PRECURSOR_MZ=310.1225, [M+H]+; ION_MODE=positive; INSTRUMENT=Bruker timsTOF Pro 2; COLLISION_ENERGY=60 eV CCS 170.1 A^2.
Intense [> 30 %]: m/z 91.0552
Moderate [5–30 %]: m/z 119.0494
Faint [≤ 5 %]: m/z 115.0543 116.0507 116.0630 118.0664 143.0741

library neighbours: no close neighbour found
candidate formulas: C14H19N3O3S (+1.7 ppm), C17H15F4N (+3.8 ppm), C14H19F4NS (-7.1 ppm), C15H20NO4P (+7.2 ppm); 38 CHNOPSFCl formulas within 10 ppm
formula: C14H19N3O3S
precursor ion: C14H20N3O3S+
smiles: CCCCS(=O)(=O)NCc1noc(-c2ccccc2C)n1
name: N-{[5-(2-methylphenyl)-1,2,4-oxadiazol-3-yl]methyl}butane-1-sulfonamide
